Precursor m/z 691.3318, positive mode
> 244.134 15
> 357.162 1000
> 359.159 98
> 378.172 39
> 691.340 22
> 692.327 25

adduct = [2M+Na]+
formula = C18H26N2O2S
precursor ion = C36H52N4NaO4S2+
smiles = Cc1csc(CC2(O)CCN(C(=O)C(C3CC3)C3CC3)CC2)n1
name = 2,2-dicyclopropyl-1-{4-hydroxy-4-[(4-methyl-1,3-thiazol-2-yl)methyl]piperidin-1-yl}ethan-1-one
instrument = Bruker timsTOF Pro 2
collision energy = 20 eV
ccs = 263.4
